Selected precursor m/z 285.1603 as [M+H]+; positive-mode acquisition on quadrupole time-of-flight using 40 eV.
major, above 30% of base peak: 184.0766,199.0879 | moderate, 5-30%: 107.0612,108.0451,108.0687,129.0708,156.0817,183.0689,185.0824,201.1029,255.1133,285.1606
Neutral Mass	284.1525
Precursor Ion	C17H21N2O2+
Formula	C17H20N2O2
Rdbe	9
Groups	amide; benzene ring; pyridine
Smiles	C(C)C(C)C(=O)NCc1ccc(Oc2ccccc2)nc1
